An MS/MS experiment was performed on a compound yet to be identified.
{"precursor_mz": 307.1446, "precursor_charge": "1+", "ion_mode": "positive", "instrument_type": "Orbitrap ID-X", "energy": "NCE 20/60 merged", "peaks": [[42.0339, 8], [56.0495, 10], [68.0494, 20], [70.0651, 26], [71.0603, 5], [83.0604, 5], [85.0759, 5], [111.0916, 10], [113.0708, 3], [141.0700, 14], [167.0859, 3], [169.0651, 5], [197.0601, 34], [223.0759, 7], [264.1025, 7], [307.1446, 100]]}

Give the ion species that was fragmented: [M+H]+. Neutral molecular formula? C19H18N2O2. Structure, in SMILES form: O=c1cc(N2CCNCC2)oc2c(-c3ccccc3)cccc12.
